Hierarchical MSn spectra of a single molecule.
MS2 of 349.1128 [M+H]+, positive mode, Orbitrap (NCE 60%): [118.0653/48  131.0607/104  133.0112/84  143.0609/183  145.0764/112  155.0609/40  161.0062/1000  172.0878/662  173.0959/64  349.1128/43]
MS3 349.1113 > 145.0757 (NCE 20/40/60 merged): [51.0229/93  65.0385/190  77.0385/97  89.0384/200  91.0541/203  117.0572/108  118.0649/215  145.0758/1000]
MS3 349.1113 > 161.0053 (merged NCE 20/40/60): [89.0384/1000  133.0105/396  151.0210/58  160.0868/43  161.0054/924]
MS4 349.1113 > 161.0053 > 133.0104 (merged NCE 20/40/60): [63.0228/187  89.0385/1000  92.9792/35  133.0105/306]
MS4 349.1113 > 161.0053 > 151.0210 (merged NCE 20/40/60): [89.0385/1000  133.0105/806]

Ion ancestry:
C19H17N4OS+ -(C10H12N4)-> C9H5OS+ -(CO)-> C8H5S+
Formula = C19H16N4OS
Smiles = Cn1cc(-c2ccc(CNC(=O)c3cc4ccccc4s3)cn2)cn1
